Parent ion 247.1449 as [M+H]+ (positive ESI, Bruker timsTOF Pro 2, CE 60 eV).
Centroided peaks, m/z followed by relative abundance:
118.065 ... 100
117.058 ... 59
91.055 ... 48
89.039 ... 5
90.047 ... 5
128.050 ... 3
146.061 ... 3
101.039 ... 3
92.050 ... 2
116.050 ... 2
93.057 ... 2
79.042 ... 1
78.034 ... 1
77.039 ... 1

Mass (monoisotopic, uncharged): 246.1368. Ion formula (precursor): C14H19N2O2+. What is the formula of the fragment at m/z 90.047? C7H6+. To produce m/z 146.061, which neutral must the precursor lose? C5H11NO. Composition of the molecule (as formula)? C14H18N2O2. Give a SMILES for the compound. n1cccc(C2CC2C(=O)NCC2CCOC2)c1.
